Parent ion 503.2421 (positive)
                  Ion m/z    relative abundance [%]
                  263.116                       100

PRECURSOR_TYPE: [2M+Na]+. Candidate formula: C15H16N2O. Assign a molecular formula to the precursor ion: C30H32N4NaO2+. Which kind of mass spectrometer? Bruker timsTOF Pro 2. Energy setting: 20 eV. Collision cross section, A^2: 217.0.
